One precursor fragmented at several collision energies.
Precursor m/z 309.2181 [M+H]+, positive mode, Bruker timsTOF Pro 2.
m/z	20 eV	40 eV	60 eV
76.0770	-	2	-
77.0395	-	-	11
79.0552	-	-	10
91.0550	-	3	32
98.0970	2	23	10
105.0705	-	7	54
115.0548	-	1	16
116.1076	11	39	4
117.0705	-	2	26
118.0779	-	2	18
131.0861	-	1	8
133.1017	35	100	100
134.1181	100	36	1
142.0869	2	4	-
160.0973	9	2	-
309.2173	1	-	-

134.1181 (C6H16NO2+) dominates at low energy and 133.1017 (C10H13+) at high energy.
What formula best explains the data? C17H28N2O3. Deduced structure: C(C)(CO)N(CC(C)O)C(=O)NCc1c(C)cc(C)cc1C. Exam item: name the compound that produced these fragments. 3-(1-hydroxypropan-2-yl)-3-(2-hydroxypropyl)-1-[(2,4,6-trimethylphenyl)methyl]urea.
